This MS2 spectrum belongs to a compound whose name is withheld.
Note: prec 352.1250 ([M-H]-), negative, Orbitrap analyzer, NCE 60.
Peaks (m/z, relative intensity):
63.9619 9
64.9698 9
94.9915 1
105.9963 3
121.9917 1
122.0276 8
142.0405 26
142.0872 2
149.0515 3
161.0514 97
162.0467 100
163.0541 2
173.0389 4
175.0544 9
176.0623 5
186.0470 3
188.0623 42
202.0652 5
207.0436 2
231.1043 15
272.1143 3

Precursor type [M-H]-; M(neutral) = 352.1250 + 1.0073 = 353.1323 Da.
formula_candidates=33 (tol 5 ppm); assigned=C15H20FN5O2S; error=+0.3 ppm; rdbe=8
Peak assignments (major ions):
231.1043 C12H12FN4-, loss of C3H7NO2S
175.0544 C6H11N2O2S-, loss of C9H8FN3
122.0276 C3H8NO2S-, loss of C12H11FN4
64.9698 HO2S-, loss of C15H18FN5
63.9619 O2S-, loss of C15H19FN5
Which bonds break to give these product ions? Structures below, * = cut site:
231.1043 *N1CCN(c2ncnc3c(F)cccc23)CC1
122.0276 *S(=O)(=O)NC(C)C
Formula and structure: C15H20FN5O2S; CC(C)NS(=O)(=O)N1CCN(c2ncnc3c(F)cccc23)CC1
